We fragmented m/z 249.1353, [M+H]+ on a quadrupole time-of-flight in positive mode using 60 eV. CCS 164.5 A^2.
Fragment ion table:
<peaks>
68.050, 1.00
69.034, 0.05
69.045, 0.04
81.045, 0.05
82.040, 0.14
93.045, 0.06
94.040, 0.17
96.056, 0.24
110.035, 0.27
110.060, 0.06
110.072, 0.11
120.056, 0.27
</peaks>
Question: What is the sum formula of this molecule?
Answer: C12H16N4O2
Question: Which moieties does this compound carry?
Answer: amide, pyrazole
Question: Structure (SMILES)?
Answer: C(C(=O)Nc1cnn(CC)c1)c1c(C)noc1C
